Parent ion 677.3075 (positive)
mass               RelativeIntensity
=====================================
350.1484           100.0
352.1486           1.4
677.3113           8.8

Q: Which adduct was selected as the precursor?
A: [2M+Na]+
Q: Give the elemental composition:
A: C18H21N3O3
Q: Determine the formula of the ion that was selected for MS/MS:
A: C36H42N6NaO6+
Q: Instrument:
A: Bruker timsTOF Pro 2
Q: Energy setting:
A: 20 eV
Q: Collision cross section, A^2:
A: 251.0
